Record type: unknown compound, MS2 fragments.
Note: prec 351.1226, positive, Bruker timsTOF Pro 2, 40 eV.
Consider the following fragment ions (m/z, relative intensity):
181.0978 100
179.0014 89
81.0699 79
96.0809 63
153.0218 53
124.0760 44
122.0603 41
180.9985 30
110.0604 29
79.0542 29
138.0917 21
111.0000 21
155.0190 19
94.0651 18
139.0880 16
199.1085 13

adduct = [M+H]+
formula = C16H19ClN4O3
smiles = CNC(=O)CC1(O)CCCN(c2nc(-c3cccc(Cl)c3)no2)C1
